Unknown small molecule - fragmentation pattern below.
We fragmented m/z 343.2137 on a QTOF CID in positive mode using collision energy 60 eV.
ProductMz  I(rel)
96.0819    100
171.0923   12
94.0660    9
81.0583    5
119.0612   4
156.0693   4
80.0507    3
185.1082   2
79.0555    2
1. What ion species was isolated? [M+H]+
2. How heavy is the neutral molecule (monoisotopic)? 342.2056
3. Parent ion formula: C19H27N4O2+
4. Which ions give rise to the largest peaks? 171.0923 C11H11N2+, 156.0693 C10H8N2+, 119.0612 C7H7N2+, 96.0819 C6H10N+, 94.0660 C6H8N+, 81.0583 C5H7N+, 80.0507 C5H6N+
5. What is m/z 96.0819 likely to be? C6H10N+
6. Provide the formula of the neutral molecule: C19H26N4O2
7. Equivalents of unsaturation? 9
8. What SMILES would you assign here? O=C(CCN1CCC(c2nc3ccccc3[nH]2)CC1)N1CCOCC1
9. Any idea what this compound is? 3-[4-(1H-1,3-benzodiazol-2-yl)piperidin-1-yl]-1-(morpholin-4-yl)propan-1-one
